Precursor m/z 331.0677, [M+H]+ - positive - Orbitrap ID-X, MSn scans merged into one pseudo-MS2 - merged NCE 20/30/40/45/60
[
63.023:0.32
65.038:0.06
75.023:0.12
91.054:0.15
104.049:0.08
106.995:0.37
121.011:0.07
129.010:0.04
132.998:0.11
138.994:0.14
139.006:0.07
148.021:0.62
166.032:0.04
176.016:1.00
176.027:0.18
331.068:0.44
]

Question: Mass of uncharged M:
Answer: 330.0609
Question: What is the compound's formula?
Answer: C15H14N4OS2
Question: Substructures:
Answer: amide, thioether, benzene ring, pyrazole, thiazole
Question: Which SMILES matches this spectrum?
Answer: Cc1nc2ccc(C(=O)Nc3c4c(nn3C)CSC4)cc2s1
